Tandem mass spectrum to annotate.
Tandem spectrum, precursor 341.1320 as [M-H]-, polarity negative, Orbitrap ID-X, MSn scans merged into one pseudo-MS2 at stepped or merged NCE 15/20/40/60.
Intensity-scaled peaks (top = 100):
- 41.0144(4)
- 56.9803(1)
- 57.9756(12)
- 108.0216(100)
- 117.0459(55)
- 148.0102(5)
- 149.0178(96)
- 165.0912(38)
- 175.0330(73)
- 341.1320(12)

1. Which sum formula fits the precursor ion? C19H21N2O2S-
2. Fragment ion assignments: 175.0330 C9H7N2S-, 165.0912 C10H13O2-, 149.0178 C7H5N2S-, 148.0102 C7H4N2S-, 117.0459 C7H5N2-, 108.0216 C6H4O2-
3. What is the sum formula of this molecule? C19H22N2O2S
4. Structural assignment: CCC(C)Oc1ccc(OCCSc2nc3ccccc3[nH]2)cc1
